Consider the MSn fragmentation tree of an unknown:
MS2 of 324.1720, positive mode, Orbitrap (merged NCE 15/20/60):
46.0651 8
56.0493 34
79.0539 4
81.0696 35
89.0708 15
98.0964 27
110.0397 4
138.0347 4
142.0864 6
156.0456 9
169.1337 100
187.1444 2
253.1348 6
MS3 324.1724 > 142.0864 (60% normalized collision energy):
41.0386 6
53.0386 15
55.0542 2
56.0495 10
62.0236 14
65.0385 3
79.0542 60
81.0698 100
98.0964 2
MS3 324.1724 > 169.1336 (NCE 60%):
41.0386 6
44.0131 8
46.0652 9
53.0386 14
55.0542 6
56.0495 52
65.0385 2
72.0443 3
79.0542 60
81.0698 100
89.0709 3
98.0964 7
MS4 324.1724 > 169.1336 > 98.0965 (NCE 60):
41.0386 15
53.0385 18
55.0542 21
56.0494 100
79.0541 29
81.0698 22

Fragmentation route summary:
C16H23FN3O3+ -(C9H11FN2O)-> C7H12NO2+
C16H23FN3O3+ -(C7H6FNO2)-> C9H17N2O+ -(C3H5NO)-> C6H12N+
Precursor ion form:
[M+H]+
Determine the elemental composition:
C16H22FN3O3
Can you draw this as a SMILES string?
CCNC(=O)NC1CCCC(OC(=O)Nc2ccc(F)cc2)C1
